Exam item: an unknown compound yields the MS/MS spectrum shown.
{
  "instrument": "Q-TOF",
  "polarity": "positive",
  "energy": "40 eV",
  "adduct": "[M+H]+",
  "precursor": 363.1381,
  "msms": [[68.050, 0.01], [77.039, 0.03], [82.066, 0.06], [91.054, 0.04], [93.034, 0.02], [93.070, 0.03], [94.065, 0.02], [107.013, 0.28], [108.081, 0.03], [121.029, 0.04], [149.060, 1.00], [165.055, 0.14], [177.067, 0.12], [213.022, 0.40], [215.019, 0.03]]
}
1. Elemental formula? C18H22N2O4S
2. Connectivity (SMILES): O=S(=O)(c1ccc2c(c1)OCCCO2)N1CCC(n2cccc2)CC1
